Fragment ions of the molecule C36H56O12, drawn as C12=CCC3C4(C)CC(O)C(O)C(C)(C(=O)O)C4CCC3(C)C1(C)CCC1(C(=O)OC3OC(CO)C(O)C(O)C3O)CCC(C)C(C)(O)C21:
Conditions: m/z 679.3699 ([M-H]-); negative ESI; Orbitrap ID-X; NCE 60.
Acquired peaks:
mz,Abund,assignment
437.3050,289,C29H41O3-
397.3090,336,C27H41O2-
381.2779,367,C26H37O2-
379.2992,268,C27H39O-
363.2667,362,C26H35O-
101.0241,174,C4H5O3-
89.0240,286,C3H5O3-
75.0083,871,C2H3O3-
71.0498,442,C4H7O-
71.0134,408,C3H3O2-
59.0134,999,C2H3O2-
